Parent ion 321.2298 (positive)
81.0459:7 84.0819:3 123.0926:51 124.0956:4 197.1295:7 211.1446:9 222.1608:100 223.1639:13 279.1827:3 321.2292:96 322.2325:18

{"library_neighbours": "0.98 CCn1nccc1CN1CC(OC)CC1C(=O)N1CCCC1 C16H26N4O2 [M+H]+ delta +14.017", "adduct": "[M+H]+", "neutral_mass": "320.2212", "candidate_formulas": "C15H33N2O3P (-1.1 ppm), C17H28N4O2 (+4.1 ppm), C17H36OS2 (+5.5 ppm), C14H32N4O2S (-6.5 ppm); 12 CHNOPSFCl formulas within 10 ppm", "formula": "C17H28N4O2", "fragments": "222.1608 C12H20N3O+, 211.1446 C11H19N2O2+, 197.1295 C10H17N2O2+, 123.0926 C7H11N2+, 81.0459 C4H5N2+", "groups": "amide; methoxy; tertiary amine; pyrrolidine; pyrazole", "smiles": "c1(CN2CC(OC)CC2C(=O)N2CCCC2)ccnn1C(C)C", "instrument": "Bruker timsTOF Pro 2", "collision_energy": "20 eV"}
